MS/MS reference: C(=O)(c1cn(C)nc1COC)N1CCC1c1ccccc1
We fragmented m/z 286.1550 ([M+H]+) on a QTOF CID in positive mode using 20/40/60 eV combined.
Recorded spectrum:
s [above 30% of base peak]: 123.056 [C6H7N2O+]	150.067 [C7H8N3O+]
m [5-30%]: 122.048 [C6H6N2O+]	153.066 [C7H9N2O2+]	182.093 [C8H12N3O2+]
w [below 5%]: 94.053 [C5H6N2+]	109.041 [C5H5N2O+]	121.041 [C6H5N2O+]
CCS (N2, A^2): 164.4
